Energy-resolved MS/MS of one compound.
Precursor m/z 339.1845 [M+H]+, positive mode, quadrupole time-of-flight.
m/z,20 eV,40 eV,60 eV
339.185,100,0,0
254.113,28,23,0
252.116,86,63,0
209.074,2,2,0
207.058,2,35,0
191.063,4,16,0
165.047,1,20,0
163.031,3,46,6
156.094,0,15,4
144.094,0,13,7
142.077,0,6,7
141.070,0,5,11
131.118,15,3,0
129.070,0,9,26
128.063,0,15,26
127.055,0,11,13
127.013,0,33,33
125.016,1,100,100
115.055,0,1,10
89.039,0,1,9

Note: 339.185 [C18H28ClN2O2+] is the top peak at low CE, replaced by 125.016 [C7H6Cl+] once the energy is high.
1. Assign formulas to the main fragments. 252.116 C14H19ClNO+, 207.058 C12H12ClO+, 191.063 C12H12Cl+, 165.047 C10H10Cl+, 163.031 C10H8Cl+, 156.094 C12H12+, 144.094 C11H12+, 141.070 C11H9+
2. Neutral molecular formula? C18H27ClN2O2
3. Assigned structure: CCCNC(=O)C(C)NCC1(c2cccc(Cl)c2)CCOCC1
